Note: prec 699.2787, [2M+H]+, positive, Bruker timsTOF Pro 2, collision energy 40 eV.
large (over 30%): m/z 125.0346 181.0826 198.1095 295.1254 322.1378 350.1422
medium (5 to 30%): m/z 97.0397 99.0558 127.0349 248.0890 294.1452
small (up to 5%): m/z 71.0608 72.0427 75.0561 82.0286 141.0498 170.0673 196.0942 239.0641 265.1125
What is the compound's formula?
C16H17F2N5O2
Formula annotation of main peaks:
350.1422 C16H18F2N5O2+, 181.0826 C11H11F2+, 127.0349 C7H5F2+
Anyone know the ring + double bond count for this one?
10
Compound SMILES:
NC(=O)Cn1cc(C(=O)NCC2(c3c(F)cccc3F)CCC2)nn1
